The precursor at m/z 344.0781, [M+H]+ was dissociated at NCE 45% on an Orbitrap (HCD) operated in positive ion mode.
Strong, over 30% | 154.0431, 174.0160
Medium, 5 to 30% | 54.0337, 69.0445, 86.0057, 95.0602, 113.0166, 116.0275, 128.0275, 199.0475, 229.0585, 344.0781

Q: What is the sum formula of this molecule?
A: C13H12F3N5OS
Q: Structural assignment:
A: Cc1nnc(N2CC(NC(=O)c3ccc(C(F)(F)F)nc3)C2)s1
Q: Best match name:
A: N-[1-(5-Methyl-1,3,4-thiadiazol-2-yl)azetidin-3-yl]-6-(trifluoromethyl)pyridine-3-carboxamide
